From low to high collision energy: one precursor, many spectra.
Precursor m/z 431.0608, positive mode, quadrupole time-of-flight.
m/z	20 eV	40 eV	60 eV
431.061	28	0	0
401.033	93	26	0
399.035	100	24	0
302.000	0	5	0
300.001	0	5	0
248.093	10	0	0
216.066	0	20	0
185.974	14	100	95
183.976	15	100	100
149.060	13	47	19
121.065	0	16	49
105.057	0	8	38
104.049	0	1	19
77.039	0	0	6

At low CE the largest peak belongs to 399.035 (C19H16BrN2O3+); by high CE, 183.976 (C7H7BrN+) is largest.
Which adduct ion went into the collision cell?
[M+H]+
Peak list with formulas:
399.035 C19H16BrN2O3+, 248.093 C13H14NO4+, 216.066 C12H10NO3+, 183.976 C7H7BrN+, 149.060 C9H9O2+, 121.065 C8H9O+, 105.057 C7H7N+, 104.049 C7H6N+
Which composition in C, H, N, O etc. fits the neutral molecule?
C20H19BrN2O4
Predicted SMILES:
N(Cc1ccc(C(=O)OC)cc1)C(=O)C1CC(=O)N(c2ccc(Br)cc2)C1
